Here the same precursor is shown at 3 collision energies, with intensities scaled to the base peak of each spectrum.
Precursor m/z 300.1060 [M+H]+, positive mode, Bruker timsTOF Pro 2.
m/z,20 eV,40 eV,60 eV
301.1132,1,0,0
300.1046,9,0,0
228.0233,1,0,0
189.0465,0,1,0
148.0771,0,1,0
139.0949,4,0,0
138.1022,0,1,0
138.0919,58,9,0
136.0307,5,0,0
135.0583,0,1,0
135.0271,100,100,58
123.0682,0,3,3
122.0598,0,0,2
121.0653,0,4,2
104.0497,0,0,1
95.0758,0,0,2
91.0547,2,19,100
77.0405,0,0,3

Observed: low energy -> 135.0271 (C8H7S+) base peak; high energy -> 91.0547 (C7H7+) base peak.
FORMULA	C17H17NO2S
SMILES	c1(C)c(NC(=O)C2CSc3ccccc32)ccc(C)c1O
